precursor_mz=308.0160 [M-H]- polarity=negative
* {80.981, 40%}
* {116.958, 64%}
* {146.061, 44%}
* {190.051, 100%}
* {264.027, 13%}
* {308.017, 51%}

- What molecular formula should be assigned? C14H12ClNO3S
- Fragmentation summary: 264.027 C13H11ClNOS-, 190.051 C10H8NO3-, 146.061 C9H8NO-, 116.958 C4H2ClS-, 80.981 C4HS-
- Resolved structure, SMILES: c1cc(C(=O)Nc2cc(C)c(C)c(C(=O)O)c2)sc1Cl
- MS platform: Bruker timsTOF Pro 2
- Energy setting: stepped 20/40/60 eV
- CCS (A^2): 171.2
